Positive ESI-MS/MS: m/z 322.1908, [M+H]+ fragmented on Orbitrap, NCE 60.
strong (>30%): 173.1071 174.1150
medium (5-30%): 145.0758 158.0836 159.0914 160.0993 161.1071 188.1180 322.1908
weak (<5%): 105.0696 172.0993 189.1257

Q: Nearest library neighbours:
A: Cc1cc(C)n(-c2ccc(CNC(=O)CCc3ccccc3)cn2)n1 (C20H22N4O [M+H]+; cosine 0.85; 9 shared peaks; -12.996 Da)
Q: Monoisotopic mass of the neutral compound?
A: 321.1841
Q: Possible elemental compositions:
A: C12H27N5O3S (+0.2 ppm), C10H21F2N9O (-0.6 ppm), C12H24F5N3O (-1.3 ppm), C20H23N3O (-1.8 ppm); 8 CHNOPSFCl formulas within 5 ppm
Q: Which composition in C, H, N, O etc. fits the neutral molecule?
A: C20H23N3O
Q: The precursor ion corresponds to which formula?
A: C20H24N3O+
Q: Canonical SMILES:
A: CCc1nc2cc(CNC(=O)Cc3ccccc3C)ccc2n1C
Q: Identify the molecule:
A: N-[(2-ETHYL-1-METHYL-1H-1,3-BENZODIAZOL-5-YL)METHYL]-2-(2-METHYLPHENYL)ACETAMIDE
